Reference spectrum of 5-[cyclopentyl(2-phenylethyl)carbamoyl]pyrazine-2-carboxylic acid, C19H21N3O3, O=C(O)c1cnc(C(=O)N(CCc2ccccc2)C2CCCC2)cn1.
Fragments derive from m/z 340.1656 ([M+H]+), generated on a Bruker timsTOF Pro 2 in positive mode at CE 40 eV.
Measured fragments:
mz <- c(105.070, 103.055, 79.055, 77.039)
intensity <- c(100, 6, 6, 5)
ann <- c("C8H9+", "C8H7+", "C6H7+", "C6H5+")
Collision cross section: 179.3
